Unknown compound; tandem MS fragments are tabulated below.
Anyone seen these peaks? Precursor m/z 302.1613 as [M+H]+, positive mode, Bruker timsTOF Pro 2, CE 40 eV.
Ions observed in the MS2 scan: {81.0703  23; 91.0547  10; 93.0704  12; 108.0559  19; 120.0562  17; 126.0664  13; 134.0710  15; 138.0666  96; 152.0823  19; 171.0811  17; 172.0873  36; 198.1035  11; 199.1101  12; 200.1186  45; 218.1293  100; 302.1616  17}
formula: C15H19N5O2
rdbe: 9
groups: alcohol; aniline nitrogen; pyrrolidine; pyrimidine
smiles: Cc1noc(C23CCCC2CN(c2nccc(CO)n2)C3)n1
